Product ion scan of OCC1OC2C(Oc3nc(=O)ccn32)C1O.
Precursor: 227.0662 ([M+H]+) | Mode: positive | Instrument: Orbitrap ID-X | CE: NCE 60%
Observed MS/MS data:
high, > 30 %: 108.044, 136.039 [C7H6NO2+], 80.049, 68.013, 94.029 | mid, 5–30 %: 70.029, 96.008 [C4H2NO2+], 69.033 [C4H5O+], 110.024, 113.034 [C4H5N2O2+], 92.049, 55.018 [C3H3O+]
